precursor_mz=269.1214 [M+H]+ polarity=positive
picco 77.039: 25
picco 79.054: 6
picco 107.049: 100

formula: C12H14F2N4O
fragments: 107.049 C7H7O+; 79.054 C6H7+; 77.039 C6H5+
diagnostic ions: 107.049 = hydroxybenzyl; 77.039 = phenyl
groups: benzene ring
smiles: n1c(C)nc(NCc2ccc(OC(F)F)cc2)n1C
instrument: Bruker timsTOF Pro 2
collision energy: 60 eV
ccs: 156.5
